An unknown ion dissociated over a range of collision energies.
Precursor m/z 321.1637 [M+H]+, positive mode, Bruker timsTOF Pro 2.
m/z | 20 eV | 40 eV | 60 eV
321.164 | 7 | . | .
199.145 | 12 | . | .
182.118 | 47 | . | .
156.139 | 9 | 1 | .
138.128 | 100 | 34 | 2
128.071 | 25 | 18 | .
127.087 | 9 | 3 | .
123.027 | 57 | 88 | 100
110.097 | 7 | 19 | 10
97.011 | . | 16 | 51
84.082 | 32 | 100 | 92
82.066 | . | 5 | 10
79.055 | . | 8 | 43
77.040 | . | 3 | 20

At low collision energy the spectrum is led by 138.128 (C9H16N+); at high energy, 123.027 (C7H7S+) takes over.
Label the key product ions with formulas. 199.145 C10H19N2O2+, 182.118 C10H16NO2+, 138.128 C9H16N+, 128.071 C6H10NO2+, 123.027 C7H7S+, 110.097 C7H12N+, 97.011 C5H5S+, 84.082 C5H10N+
Neutral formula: C17H24N2O2S
Canonical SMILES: O=C(NC1CC1c1ccsc1)N1CCC(OC2CCC2)CC1
